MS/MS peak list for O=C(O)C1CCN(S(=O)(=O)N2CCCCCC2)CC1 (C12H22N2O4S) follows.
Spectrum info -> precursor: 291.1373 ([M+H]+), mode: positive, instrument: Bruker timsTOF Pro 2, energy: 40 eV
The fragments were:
peak_list = {70.065: (0.15, "C4H8N+"), 82.065: (0.19, "C5H8N+"), 83.073: (0.09, "C5H9N+"), 84.082: (0.44, "C5H10N+"), 96.081: (0.13, "C6H10N+"), 98.097: (1.00, "C6H12N+"), 112.076: (0.17, "C6H10NO+"), 162.059: (0.40, "C6H12NO2S+"), 164.039: (0.37, "C5H10NO3S+"), 191.086: (0.13, "C7H15N2O2S+"), 245.134: (0.13, "C11H21N2O2S+")}
